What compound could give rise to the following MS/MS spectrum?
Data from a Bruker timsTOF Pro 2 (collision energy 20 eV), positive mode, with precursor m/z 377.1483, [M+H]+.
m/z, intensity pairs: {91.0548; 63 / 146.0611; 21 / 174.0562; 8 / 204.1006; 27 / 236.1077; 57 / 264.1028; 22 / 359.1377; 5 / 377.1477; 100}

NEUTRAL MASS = 376.1399
PRECURSOR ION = C20H20F3N2O2+
FRAGMENTS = 264.1028 C17H14NO2+; 204.1006 C10H13F3N+; 174.0562 C10H8NO2+
FORMULA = C20H19F3N2O2
RDBE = 11
GROUPS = amide; lactam; benzene ring; trifluoromethyl
SMILES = O=C1Nc2ccccc2C1CC(=O)N(CCC(F)(F)F)Cc1ccccc1
